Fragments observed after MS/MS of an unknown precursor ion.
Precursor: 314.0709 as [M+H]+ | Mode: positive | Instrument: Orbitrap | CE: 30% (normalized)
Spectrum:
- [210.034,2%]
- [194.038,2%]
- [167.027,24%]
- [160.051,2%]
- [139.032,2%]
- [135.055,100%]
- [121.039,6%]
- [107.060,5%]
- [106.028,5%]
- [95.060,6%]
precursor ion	C14H12N5O2S+
formula	C14H11N5O2S
rdbe	12
smiles	O=C(CSc1nnc(-c2cccnc2)o1)Nc1ccccn1
